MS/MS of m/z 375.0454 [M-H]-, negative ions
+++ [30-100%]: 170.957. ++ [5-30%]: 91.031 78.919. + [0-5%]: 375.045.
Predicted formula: C16H17BrN4O2
Looking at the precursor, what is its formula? C16H16BrN4O2-
Which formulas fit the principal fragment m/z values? 170.957 C5H4BrN2-, 91.031 C5H3N2-, 78.919 Br-
State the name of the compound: 1-(3-bromopyridin-4-yl)-3-[cyclopropyl(6-methoxypyridin-3-yl)methyl]urea
Compound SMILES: COc1ccc(C(NC(=O)Nc2ccncc2Br)C2CC2)cn1
Which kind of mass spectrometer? Bruker timsTOF Pro 2
CE: 20/40/60 eV combined
Collision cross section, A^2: 184.6
